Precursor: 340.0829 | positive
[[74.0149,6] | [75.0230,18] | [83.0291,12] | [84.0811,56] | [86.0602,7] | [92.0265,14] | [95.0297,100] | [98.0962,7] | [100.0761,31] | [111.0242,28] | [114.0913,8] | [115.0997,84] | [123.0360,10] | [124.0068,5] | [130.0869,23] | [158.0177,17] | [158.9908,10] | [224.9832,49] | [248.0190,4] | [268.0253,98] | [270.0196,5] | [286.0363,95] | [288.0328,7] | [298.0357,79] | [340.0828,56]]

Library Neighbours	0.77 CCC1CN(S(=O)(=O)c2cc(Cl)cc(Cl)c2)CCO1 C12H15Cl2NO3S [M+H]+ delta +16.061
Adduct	[M+H]+
Formula	C13H16F3NO4S
Smiles	CCC1CN(S(=O)(=O)c2ccccc2OC(F)(F)F)CCO1
Instrument	Bruker timsTOF Pro 2
Collision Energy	stepped 20/40/60 eV
Ccs	161.5
